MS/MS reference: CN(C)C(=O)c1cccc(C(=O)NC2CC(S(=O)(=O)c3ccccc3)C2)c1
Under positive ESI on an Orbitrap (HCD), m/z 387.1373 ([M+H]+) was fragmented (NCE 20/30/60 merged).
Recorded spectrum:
large, > 30 %: [176.0707 [C10H10NO2+]]
medium, 5–30 %: [148.0755 [C9H10NO+] 387.1368 [C20H23N2O4S+] 133.0282 [C8H5O2+] 245.1284 [C14H17N2O2+] 120.0805 [C8H10N+] 91.0539 [C7H7+]]
small, ≤ 5 %: [79.0539 [C6H7+] 104.0254 [C7H4O+] 42.0336 [C2H4N+] 125.0053 [C6H5OS+] 105.0331 [C7H5O+] 72.0443 [C3H6NO+] 95.0488 103.0176 [C7H3O+]]
